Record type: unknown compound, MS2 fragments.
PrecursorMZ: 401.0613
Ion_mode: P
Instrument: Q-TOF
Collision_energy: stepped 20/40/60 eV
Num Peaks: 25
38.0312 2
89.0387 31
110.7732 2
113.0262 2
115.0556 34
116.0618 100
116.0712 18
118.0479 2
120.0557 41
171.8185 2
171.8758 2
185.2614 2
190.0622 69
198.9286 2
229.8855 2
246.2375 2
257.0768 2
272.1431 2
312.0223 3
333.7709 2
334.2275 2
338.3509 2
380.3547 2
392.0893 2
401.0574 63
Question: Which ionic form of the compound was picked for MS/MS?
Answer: [M+H]+
Question: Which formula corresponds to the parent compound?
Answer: C18H17BrN4O2
Question: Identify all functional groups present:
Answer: amide; benzene ring; pyrazole; aryl bromide
Question: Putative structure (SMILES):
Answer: Cc1oc(-c2cnn(C)c2)nc1C(=O)NC1CCc2c(Br)cccc21
